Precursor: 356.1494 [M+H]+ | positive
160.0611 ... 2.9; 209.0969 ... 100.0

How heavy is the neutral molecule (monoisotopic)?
355.1420
What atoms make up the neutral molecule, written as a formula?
C20H21NO5
Functional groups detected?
carboxylic acid, amide, methoxy, benzene ring
SMILES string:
COC(C)(C(=O)O)C(=O)NCc1ccc(-c2ccc3c(c2)CCO3)cc1
Proper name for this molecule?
2-({[4-(2,3-dihydro-1-benzofuran-5-yl)phenyl]methyl}carbamoyl)-2-methoxy-2-methylacetic acid
Instrument:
Bruker timsTOF Pro 2
Energy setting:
20 eV
Collision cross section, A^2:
195.0
